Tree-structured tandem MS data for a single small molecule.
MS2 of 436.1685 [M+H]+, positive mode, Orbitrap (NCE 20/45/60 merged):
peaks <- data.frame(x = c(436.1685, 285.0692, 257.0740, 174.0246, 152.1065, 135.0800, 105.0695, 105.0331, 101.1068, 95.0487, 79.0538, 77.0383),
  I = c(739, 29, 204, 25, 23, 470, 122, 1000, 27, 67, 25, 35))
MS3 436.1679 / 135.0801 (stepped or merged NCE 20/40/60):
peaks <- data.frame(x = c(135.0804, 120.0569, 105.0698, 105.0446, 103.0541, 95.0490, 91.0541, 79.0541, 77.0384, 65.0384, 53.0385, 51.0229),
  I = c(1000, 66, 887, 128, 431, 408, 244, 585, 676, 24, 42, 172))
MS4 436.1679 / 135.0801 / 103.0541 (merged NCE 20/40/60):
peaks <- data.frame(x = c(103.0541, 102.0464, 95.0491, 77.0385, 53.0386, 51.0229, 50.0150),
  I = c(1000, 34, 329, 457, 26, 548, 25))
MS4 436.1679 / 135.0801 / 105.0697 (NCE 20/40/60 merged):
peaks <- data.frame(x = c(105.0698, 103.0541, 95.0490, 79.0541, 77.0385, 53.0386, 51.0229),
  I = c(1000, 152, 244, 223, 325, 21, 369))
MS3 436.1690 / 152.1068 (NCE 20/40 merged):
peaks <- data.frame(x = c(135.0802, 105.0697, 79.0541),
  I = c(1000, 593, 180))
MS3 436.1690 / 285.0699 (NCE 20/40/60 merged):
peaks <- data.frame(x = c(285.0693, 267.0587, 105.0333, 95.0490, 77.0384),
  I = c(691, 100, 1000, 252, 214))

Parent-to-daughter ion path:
C24H26N3O3S+, minus C15H15N3O2S gives C9H11O+, minus CH4O gives C8H7+
C24H26N3O3S+, minus C15H15N3O2S gives C9H11O+, minus CH2O gives C8H9+
C24H26N3O3S+, minus C15H12N2O2S gives C9H14NO+
formula: C24H25N3O3S
smiles: COc1ccccc1CCNC(=O)C1CCCc2sc(NC(=O)c3ccccc3)nc21
